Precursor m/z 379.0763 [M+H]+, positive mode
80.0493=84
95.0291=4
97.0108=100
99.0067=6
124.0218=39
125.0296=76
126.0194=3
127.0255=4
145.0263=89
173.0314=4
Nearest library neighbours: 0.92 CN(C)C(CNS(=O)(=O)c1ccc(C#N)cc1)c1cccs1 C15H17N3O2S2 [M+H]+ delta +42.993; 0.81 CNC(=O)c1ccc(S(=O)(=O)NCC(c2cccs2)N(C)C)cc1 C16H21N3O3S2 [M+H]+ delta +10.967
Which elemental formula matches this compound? C15H17F3N2O2S2
Peak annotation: 125.0296 C6H7NS+, 124.0218 C6H6NS+, 97.0108 C5H5S+
Translate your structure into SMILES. CN(C)C(CNS(=O)(=O)c1ccc(C(F)(F)F)cc1)c1cccs1
Instrument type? Bruker timsTOF Pro 2
Which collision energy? 60 eV
Collision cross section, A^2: 182.7
